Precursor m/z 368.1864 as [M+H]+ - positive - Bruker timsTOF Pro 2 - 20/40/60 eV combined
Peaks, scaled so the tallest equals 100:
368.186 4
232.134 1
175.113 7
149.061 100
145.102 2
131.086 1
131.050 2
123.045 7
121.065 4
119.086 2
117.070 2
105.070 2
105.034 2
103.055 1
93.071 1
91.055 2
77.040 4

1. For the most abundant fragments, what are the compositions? 175.113 C12H15O+; 149.061 C9H9O2+; 123.045 C7H7O2+; 121.065 C8H9O+; 77.040 C6H5+
2. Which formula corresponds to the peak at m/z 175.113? C12H15O+
3. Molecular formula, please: C22H25NO4
4. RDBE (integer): 11
5. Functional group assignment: amide; benzene ring
6. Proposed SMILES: Cc1ccc(C2(C(=O)NCc3ccc4c(c3)OCCO4)CCOCC2)cc1
